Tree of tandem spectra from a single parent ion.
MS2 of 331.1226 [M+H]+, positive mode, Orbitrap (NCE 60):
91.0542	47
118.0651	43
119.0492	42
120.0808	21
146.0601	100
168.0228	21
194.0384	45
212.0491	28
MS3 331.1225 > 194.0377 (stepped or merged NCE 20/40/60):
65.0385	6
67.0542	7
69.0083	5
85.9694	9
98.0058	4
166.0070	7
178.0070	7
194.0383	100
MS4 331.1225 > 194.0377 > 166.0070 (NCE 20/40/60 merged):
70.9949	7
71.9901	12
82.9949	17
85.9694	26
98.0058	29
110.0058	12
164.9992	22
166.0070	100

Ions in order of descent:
C16H19N4O2S+ -(C8H11NO)-> C8H8N3OS+ -(C2H4)-> C6H4N3OS+
1. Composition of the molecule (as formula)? C16H18N4O2S
2. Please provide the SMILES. O=C(Nc1nnc(C2CCOCC2)s1)N1Cc2ccccc2C1
